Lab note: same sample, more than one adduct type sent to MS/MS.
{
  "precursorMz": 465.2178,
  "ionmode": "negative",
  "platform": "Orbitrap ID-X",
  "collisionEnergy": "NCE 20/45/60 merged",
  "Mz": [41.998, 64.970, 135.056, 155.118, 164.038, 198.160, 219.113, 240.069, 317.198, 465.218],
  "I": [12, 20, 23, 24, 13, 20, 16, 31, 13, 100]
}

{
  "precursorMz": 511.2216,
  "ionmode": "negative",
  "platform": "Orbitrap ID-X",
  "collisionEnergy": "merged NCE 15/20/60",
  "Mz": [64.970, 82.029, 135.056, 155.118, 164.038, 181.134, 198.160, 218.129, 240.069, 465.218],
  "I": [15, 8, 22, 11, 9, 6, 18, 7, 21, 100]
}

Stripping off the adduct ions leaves 466.2251 from 465.2178 as [M-H]-, 466.2234 from 511.2216 as [M+HCOO]-.
Q: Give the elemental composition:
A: C22H34N4O5S
Q: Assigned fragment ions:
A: from the [M-H]- precursor, 240.069 C11H14NO3S-, 198.160 C10H20N3O-, 155.118 C8H15N2O-, 135.056 C7H7N2O-, 64.970 HO2S-
Q: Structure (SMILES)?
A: CCC(C)NC(=O)CN1CCN(C(=O)c2ccc(S(=O)(=O)NCC3CCCO3)cc2)CC1
